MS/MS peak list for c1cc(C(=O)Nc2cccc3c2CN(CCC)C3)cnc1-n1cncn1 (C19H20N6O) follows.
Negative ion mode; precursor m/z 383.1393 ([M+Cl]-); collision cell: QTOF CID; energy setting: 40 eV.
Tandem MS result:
MAJOR (30-100%): 145.0516 [C7H5N4-], 347.1626 [C19H19N6O-]
MODERATE (5-30%): 68.0245 [C2H2N3-], 348.1734 [C19H20N6O-]
